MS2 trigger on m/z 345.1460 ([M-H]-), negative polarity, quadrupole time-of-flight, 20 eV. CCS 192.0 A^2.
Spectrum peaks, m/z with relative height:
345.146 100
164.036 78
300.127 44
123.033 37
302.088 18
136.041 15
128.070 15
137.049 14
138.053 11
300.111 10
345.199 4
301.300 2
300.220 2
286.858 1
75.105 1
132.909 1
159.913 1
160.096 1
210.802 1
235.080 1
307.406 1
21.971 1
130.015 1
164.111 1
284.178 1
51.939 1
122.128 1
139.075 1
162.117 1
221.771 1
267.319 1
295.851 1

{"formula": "C18H22N2O5", "smiles": "COc1ccc(OC(C)C)c(NC(=O)C(C)NC(=O)c2ccoc2)c1"}
